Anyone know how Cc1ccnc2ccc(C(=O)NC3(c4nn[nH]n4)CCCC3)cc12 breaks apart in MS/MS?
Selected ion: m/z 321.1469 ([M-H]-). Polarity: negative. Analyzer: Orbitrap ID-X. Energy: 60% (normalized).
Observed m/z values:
(41.9980 100); (42.0092 30); (51.0234 28); (107.0608 91); (135.0670 15); (142.0654 5); (185.0713 4)
